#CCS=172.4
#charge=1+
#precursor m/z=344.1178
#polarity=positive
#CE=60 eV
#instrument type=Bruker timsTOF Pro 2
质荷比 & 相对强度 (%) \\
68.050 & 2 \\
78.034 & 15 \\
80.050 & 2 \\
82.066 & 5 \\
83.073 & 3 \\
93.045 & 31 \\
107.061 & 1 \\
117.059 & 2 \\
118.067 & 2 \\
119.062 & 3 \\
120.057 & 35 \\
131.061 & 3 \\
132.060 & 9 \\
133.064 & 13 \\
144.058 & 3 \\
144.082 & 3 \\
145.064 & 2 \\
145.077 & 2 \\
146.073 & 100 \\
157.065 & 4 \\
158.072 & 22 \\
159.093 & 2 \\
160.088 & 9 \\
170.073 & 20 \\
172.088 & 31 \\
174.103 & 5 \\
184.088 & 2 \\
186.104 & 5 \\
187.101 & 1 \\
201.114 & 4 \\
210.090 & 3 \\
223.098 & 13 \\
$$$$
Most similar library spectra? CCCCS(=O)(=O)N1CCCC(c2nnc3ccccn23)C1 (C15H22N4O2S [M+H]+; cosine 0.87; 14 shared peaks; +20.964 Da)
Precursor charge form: [M+H]+
Suggest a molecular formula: C16H17N5O2S
Neutral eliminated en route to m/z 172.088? C6H8N2O2S
Structural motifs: sulfonamide, pyridine, piperidine
Proposed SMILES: O=S(=O)(c1ccccn1)N1CCCC(c2nnc3ccccn23)C1
